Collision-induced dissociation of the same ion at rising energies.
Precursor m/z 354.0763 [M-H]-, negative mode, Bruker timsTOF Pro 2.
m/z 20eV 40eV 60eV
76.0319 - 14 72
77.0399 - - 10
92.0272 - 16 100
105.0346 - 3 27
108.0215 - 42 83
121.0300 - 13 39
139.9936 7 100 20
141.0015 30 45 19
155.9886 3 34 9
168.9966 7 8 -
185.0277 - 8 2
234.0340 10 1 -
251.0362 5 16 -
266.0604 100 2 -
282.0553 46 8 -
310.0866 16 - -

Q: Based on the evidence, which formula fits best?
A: C14H17N3O6S
Q: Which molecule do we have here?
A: 2-ethoxy-5-[(3-methoxy-1-methyl-1H-pyrazol-4-yl)sulfamoyl]benzoic acid
Q: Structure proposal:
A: O(CC)c1ccc(S(=O)(=O)Nc2cn(C)nc2OC)cc1C(=O)O
